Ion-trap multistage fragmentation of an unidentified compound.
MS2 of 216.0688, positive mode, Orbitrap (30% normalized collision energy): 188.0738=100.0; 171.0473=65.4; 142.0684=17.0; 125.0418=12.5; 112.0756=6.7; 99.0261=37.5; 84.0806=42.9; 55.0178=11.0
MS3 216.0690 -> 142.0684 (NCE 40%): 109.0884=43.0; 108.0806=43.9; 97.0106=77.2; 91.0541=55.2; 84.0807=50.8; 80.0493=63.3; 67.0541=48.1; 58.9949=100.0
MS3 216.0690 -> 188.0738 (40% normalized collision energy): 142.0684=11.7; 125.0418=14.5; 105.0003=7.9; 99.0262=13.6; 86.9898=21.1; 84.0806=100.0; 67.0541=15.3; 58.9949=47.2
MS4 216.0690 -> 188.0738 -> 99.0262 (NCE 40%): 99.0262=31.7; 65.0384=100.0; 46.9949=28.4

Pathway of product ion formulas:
C9H14NO3S+ -(C2H2O3)-> C7H12NS+
C9H14NO3S+ -(CO)-> C8H14NO2S+ -(C3H7NO2)-> C5H7S+
Adduct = [M+H]+
Formula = C9H13NO3S
Smiles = O=C(O)C1CSC2(CCCC2)C(=O)N1
Name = (8S)-10-OXO-6-THIA-9-AZASPIRO[4.5]DECANE-8-CARBOXYLIC ACID
